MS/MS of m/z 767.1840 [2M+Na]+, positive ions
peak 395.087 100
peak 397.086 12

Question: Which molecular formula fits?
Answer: C19H20N2O2S2
Question: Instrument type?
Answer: Bruker timsTOF Pro 2
Question: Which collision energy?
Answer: 40 eV
Question: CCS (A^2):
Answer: 265.9
